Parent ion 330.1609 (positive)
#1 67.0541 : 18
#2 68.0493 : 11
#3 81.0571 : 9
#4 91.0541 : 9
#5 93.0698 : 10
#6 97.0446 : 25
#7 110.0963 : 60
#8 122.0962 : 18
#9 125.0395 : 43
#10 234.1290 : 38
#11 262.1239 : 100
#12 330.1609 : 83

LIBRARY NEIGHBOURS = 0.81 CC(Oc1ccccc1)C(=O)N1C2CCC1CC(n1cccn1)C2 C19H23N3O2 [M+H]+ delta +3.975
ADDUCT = [M+H]+
FORMULA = C18H20FN3O2
SMILES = O=C(COc1ccccc1F)N1C2CCC1CC(n1cccn1)C2
INSTRUMENT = Orbitrap ID-X, MSn scans merged into one pseudo-MS2
COLLISION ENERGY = stepped or merged NCE 20/30/40/60
